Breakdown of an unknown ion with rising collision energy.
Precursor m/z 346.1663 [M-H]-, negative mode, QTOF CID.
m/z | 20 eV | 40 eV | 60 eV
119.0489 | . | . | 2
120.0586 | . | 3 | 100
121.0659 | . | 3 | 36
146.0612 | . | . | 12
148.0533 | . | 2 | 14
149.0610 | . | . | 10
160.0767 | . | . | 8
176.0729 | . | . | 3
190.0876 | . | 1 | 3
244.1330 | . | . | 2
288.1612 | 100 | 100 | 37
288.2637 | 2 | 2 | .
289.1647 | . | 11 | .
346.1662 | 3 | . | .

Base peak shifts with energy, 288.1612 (C17H22NO3-) first, then 120.0586 (C8H8O-) at the top of the ramp.
formula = C19H25NO5
name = 2-[2,6-dimethyl-4-(octahydro-2H-1,4-benzoxazine-4-carbonyl)phenoxy]acetic acid
smiles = Cc1cc(C(=O)N2CCOC3CCCCC32)cc(C)c1OCC(=O)O
